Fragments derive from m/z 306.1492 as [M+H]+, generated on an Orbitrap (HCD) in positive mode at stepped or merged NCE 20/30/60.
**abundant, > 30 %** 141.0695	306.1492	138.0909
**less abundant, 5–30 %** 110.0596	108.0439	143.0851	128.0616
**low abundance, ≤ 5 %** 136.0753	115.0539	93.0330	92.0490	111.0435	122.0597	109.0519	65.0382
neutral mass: 305.1416
formula: C20H19NO2
smiles: CCOc1ccc(NC(=O)Cc2cccc3ccccc23)cc1
name: N-(4-ethoxyphenyl)-2-(1-naphthyl)acetamide
